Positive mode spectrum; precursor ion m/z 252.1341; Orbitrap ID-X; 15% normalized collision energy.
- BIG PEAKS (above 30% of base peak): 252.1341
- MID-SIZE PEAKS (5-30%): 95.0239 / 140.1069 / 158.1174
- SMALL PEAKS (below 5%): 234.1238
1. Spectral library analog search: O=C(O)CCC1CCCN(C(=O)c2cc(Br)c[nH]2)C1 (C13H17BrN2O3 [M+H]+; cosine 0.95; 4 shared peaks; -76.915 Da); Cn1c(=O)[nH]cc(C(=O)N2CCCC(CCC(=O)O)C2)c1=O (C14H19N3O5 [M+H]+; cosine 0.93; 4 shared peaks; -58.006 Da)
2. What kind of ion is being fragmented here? [M+H]+
3. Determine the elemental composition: C12H17N3O3
4. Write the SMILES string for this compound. O=C(O)CCC1CCN(C(=O)c2cn[nH]c2)CC1
